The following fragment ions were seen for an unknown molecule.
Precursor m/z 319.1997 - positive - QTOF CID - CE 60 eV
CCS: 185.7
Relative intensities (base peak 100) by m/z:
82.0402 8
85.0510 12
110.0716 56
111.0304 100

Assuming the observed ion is [M+H]+, M is 319.1997 - 1.0073 = 318.1924 Da.
Accurate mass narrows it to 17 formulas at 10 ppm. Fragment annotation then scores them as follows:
C11H23FN8O2 -1.2 ppm, 100%
C14H22N8O +2.4 ppm, 100%
C14H30N4S2 +3.9 ppm, 100%
C18H26N2O3 -6.0 ppm, 100%
Tie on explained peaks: C14H22N8O vs C14H30N4S2. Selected C14H22N8O at +2.4 ppm, RDBE 8.
Can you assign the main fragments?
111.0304 C3H3N4O+, loss of C11H20N4
110.0716 C5H8N3+, loss of C9H15N5O
85.0510 C2H5N4+, loss of C12H18N4O
82.0402 C3H4N3+, loss of C11H19N5O
The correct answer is 1-(1-cyclohexyl-1H-1,2,4-triazol-3-yl)-3-[3-(1H-1,2,4-triazol-3-yl)propyl]urea, C14H22N8O, SMILES O=C(NCCCc1nc[nH]n1)Nc1ncn(C2CCCCC2)n1.
